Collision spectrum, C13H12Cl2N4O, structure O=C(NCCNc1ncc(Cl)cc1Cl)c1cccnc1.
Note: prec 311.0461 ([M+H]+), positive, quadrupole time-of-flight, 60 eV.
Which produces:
peak_list <- data.frame(peak_mz = c(78.035, 106.029, 145.956, 153.022, 188.999, 149.071, 162.984, 109.980, 161.987, 128.014, 111.996, 126.011),
  RelativeIntensity = c(999, 693, 115, 102, 98, 80, 61, 44, 34, 28, 26, 22))
CCS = 168.7
